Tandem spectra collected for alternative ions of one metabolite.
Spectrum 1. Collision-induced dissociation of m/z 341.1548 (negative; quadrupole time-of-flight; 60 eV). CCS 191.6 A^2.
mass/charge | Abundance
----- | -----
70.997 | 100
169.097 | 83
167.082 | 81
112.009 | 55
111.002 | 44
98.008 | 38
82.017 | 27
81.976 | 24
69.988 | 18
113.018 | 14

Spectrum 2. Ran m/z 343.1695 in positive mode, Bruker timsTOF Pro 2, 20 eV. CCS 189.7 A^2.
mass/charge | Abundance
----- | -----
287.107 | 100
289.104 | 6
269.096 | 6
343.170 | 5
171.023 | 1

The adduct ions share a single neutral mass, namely 342.1621 from 341.1548 as [M-H]-; 342.1622 from 343.1695 as [M+H]+.
1. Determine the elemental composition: C16H26N2O4S
2. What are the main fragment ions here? from the [M+H]+ precursor, 287.107 C12H19N2O4S+, 269.096 C12H17N2O3S+
3. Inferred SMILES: Cc1nc(NCC(O)C2CCOCC2)sc1C(=O)OC(C)(C)C
